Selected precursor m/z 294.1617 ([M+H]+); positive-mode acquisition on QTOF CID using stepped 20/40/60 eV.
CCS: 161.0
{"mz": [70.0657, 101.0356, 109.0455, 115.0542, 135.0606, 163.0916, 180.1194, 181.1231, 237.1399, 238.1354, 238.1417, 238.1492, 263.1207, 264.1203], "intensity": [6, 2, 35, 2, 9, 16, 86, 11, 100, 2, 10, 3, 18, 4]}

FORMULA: C15H20FN3O2
SMILES: c1(F)cccc(CC2CCCN2C(=O)CNC(=O)NC)c1
